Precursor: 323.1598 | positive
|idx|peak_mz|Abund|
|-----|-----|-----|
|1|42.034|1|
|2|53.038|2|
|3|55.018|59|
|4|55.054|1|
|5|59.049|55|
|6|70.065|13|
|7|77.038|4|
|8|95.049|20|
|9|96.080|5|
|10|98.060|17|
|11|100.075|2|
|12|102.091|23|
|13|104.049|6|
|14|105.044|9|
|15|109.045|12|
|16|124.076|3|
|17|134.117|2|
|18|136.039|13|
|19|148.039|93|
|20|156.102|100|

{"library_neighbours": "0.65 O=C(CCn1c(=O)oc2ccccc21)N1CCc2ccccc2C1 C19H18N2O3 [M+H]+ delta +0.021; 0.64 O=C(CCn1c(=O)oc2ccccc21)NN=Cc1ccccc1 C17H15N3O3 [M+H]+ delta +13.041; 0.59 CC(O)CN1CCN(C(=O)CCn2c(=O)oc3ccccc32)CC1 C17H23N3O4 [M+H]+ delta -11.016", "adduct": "[M+H]+", "neutral_mass": "322.1529", "formula": "C16H22N2O5", "precursor_ion": "C16H23N2O5+", "diagnostic_ions": "77.038 = phenyl", "smiles": "COCCN(CCOC)C(=O)CCn1c(=O)oc2ccccc21", "instrument": "Orbitrap ID-X", "collision_energy": "NCE 60"}
